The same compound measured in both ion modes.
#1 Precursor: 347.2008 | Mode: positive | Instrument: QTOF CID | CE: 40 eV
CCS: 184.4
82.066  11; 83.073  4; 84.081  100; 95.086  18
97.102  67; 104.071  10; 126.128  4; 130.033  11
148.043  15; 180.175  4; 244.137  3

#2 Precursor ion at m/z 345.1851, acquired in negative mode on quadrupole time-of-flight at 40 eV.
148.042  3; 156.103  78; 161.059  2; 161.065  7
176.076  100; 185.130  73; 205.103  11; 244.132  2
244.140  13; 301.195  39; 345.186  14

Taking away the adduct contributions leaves 346.1935 from 347.2008 as [M+H]+; 346.1924 from 345.1851 as [M-H]-.
Formula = C16H30N2O4S
Fragments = from the [M-H]- precursor, 301.195 C15H29N2O2S-, 244.140 C12H22NO2S-, 185.130 C9H17N2O2-, 176.076 C7H14NO2S-, 156.103 C8H14NO2-
Smiles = CCN(CC(=O)O)C1CCN(S(=O)(=O)CC2CCCCC2)CC1
Name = 2-[(1-cyclohexylmethanesulfonylpiperidin-4-yl)(ethyl)amino]acetic acid
